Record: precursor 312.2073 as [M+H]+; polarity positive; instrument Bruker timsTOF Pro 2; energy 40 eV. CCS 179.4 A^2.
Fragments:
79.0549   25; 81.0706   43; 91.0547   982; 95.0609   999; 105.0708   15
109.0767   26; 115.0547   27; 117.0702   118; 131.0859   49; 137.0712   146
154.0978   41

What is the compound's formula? C19H25N3O. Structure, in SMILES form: Cn1cc(CCC(=O)NCC2(Cc3ccccc3)CCC2)cn1.
